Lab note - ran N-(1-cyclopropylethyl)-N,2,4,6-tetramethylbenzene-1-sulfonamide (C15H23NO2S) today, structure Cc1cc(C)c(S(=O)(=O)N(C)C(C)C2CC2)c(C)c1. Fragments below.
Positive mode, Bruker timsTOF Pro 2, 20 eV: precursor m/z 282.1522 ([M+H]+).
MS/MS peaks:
>30% at m/z 119.086	183.048.
5-30% at m/z 69.070	214.090	240.106.
<5% at m/z 98.097.
Ion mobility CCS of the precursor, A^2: 159.1
